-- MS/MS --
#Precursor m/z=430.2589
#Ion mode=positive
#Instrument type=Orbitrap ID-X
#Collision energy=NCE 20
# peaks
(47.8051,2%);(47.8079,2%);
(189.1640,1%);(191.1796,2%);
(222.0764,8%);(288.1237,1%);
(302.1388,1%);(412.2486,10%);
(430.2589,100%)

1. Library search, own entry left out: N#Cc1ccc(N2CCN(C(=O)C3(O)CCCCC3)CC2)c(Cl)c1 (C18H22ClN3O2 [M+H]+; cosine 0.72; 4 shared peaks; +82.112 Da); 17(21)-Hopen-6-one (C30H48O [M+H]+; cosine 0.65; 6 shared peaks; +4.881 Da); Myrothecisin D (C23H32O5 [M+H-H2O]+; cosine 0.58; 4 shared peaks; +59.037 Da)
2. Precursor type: [M+H]+
3. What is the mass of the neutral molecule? 429.2515
4. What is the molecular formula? C25H35NO5
5. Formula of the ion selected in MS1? C25H36NO5+
6. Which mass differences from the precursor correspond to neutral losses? H2O (water) to 412.2486
7. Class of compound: Isoindoles and derivatives / Isoindolines
8. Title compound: Stachybotramide
9. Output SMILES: CC1CCC2C(C)(C)C(O)CCC2(C)C12Cc1c(O)cc3c(c1O2)CN(CCO)C3=O
